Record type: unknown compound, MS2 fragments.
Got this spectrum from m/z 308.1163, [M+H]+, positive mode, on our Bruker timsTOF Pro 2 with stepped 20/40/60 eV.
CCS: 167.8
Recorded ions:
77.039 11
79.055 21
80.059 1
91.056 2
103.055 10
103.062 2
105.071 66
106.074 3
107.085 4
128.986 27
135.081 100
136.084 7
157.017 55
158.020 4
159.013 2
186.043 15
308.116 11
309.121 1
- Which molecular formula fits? C15H18ClN3O2
- Top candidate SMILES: CCn1ncc(Cl)c1C(=O)NCc1cccc(OC)c1C
